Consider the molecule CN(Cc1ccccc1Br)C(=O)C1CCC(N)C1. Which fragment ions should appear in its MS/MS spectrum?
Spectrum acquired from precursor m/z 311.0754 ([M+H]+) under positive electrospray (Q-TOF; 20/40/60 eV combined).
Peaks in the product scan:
311.076; 39% C14H20BrN2O+,
200.008; 79% C8H11BrN+,
168.965; 100% C7H6Br+,
112.076; 49% C6H10NO+,
90.047; 24% C7H6+,
89.039; 12% C7H5+,
84.081; 10% C5H10N+,
69.070; 8% C5H9+,
67.055; 11% C5H7+
Ion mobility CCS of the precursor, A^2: 162.9
